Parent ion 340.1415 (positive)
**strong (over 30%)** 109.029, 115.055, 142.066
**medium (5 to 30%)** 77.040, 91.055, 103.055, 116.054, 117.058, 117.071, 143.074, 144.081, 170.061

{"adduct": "[M+H]+", "formula": "C17H17N5O3", "diagnostic_ions": "91.055 = benzyl/tropylium, 77.040 = phenyl", "name": "1-(4-{1-[(2-methylfuran-3-yl)formamido]ethyl}phenyl)-1H-1,2,3-triazole-4-carboxamide", "smiles": "Cc1occc1C(=O)NC(C)c1ccc(-n2cc(C(N)=O)nn2)cc1", "instrument": "Bruker timsTOF Pro 2", "collision_energy": "60 eV", "ccs": "193.0"}
